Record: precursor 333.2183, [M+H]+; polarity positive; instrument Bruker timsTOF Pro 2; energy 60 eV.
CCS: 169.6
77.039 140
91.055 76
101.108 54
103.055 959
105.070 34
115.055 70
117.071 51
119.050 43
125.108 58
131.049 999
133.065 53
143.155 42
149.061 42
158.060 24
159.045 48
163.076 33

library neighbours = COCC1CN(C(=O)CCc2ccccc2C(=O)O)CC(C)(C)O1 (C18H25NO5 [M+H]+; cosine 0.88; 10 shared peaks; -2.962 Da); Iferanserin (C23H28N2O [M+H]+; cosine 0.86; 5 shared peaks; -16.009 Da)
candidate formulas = C19H28N2O3 (+3.1 ppm), C9H26F2N8O3 (+4.3 ppm), C17H25FN6 (-4.4 ppm), C14H29ClN6O (+5.7 ppm), C12H25FN8O2 (+7.7 ppm); 19 CHNOPSFCl formulas within 10 ppm
formula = C19H28N2O3
smiles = COC(=O)c1ccccc1CCC(=O)N1CCCN(C(C)C)CC1
